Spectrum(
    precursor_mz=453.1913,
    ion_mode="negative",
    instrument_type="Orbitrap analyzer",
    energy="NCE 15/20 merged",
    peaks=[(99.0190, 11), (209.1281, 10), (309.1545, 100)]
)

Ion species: [M+Cl]-. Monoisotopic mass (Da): 418.2216. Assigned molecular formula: C21H30N4O5. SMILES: CC(C)CC(NC(=O)C1CCCN1C(=O)OCc1ccccc1)C(=O)NCC(N)=O. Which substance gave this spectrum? Z-Pro-leu-gly-NH2.
